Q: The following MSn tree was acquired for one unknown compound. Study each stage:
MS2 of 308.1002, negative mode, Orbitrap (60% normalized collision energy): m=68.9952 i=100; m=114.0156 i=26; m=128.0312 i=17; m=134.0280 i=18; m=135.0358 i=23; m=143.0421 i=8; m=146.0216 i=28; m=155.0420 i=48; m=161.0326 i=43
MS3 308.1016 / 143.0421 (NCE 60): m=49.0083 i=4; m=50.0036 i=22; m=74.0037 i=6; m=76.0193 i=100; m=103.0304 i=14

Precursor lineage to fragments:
C15H13F3N3O-, minus C9H8FNO gives C6H5F2N2-
1. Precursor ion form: [M-H]-
2. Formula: C15H14F3N3O
3. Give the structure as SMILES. O=C(CNc1ccc(C(F)(F)F)cn1)NCc1ccccc1
